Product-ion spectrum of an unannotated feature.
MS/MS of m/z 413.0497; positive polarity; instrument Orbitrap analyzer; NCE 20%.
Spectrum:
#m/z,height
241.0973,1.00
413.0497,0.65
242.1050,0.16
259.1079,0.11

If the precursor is [M+H]+, then M = 413.0497 - 1.0073 = 412.0424 Da.
The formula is C20H17BrN2O3 (+0.4 ppm, RDBE 13).
Assigned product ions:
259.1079 C14H15N2O3+, loss of C6H3Br
242.1050 C14H14N2O2+, loss of C6H4BrO
241.0973 C14H13N2O2+, loss of C6H5BrO
Product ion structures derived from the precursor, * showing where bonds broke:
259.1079 *OCc1cc(C(=O)Nc2cccnc2)ccc1OC
242.1050 *Cc1cc(C(=O)Nc2cccnc2)ccc1OC
241.0973 *Cc1cc(C(=O)Nc2cccnc2)ccc1OC
The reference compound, O(Cc1cc(C(=O)Nc2cccnc2)ccc1OC)c1ccccc1Br, has the formula C20H17BrN2O3.
